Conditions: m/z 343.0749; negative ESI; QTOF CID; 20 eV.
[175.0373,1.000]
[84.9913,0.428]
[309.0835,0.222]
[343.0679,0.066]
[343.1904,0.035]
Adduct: [M-H]-
Neutral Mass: 344.0806
Candidate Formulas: C12H23Cl2N2O3P (-0.5 ppm), C12H19F2O7P (-4.3 ppm), C15H15F3N2O2S (+4.5 ppm), C16H16F3O3P (+9.5 ppm); 106 CHNOPSFCl formulas within 10 ppm
Formula: C15H15F3N2O2S
Precursor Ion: C15H14F3N2O2S-
Fragments: 175.0373 C8H6F3O-, 84.9913 CF3O-
Smiles: CCC(NC(=O)Cc1cccc(OC(F)(F)F)c1)c1nccs1
Name: N-[1-(1,3-thiazol-2-yl)propyl]-2-[3-(trifluoromethoxy)phenyl]acetamide
